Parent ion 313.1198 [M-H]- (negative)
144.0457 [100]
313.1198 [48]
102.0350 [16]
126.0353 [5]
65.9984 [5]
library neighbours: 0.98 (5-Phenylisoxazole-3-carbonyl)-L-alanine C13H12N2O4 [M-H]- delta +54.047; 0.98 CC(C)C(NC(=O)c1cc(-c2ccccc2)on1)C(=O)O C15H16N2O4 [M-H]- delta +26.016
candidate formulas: C17H18N2O4 (+1.3 ppm), C10H15FN8O3 (+6.2 ppm), C9H23ClN6O2S (-6.7 ppm); 48 CHNOPSFCl formulas within 10 ppm
formula: C17H18N2O4
fragments: 144.0457 C9H6NO-; 126.0353 C9H4N-; 65.9984 C3NO-
groups: carboxylic acid, amide, benzene ring, piperidine
smiles: O=C(O)CC1CCCN(C(=O)c2cc(-c3ccccc3)on2)C1
instrument: Bruker timsTOF Pro 2
collision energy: stepped 20/40/60 eV
ccs: 175.1
